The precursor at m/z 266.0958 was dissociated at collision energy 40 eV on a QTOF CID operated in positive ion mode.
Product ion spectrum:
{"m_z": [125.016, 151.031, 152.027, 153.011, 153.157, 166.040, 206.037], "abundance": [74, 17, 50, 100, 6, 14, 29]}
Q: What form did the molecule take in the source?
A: [M+H-CH3OH]+
Q: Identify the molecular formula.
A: C15H20ClNO3
Q: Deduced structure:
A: COCC(NC(=O)c1ccc(Cl)cc1C)C1CCCO1
